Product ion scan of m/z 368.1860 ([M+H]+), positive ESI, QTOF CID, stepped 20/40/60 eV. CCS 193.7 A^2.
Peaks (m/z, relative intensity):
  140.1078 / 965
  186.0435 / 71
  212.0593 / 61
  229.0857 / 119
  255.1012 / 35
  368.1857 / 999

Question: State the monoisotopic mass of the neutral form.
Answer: 367.1775
Question: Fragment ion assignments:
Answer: 255.1012 C11H16ClN4O+, 229.0857 C9H14ClN4O+, 212.0593 C9H11ClN3O+, 186.0435 C7H9ClN3O+, 140.1078 C8H14NO+
Question: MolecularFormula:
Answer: C17H26ClN5O2
Question: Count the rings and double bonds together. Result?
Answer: 7
Question: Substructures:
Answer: amide, methoxy, tertiary amine, aniline nitrogen, piperazine, pyrimidine, aryl chloride
Question: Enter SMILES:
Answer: COc1ncc(Cl)c(N2CCN(CCNC(=O)C3CCCC3)CC2)n1
